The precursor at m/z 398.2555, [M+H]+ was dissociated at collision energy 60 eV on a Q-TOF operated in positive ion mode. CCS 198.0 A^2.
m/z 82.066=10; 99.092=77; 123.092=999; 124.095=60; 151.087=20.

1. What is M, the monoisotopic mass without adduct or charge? 397.2478
2. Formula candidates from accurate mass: C22H31N5O2 (+1.1 ppm), C14H36ClN9S (-5.2 ppm), C15H36FN7S2 (+6.2 ppm), C20H41Cl2NO2 (-8.1 ppm); 34 CHNOPSFCl formulas within 10 ppm
3. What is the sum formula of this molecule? C22H31N5O2
4. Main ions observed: 123.092 C7H11N2+, 99.092 C5H11N2+
5. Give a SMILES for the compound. Cc1cccc(NC(=O)CN2CCN(C(=O)Cc3c(C)nn(C)c3C)CC2)c1C
